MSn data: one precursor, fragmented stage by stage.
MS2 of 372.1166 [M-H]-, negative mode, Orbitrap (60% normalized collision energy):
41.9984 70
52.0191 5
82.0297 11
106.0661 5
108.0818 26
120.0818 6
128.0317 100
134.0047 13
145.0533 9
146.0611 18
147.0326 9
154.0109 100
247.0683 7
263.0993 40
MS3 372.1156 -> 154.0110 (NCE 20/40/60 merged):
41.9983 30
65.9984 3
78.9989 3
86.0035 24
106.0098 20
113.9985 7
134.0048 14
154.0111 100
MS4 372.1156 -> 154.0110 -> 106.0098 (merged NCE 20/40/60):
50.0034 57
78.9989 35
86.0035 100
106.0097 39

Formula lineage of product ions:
C19H16F2N3O3- -(C12H14N2O2)-> C7H2F2NO- -(CHFO)-> C6HFN-
Elemental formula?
C19H17F2N3O3
Any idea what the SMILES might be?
O=C(C(=O)NCC#C)c1c(C)c(C(=O)Nc2ccc(F)c(F)c2)n(C)c1C
Name:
GLP-26
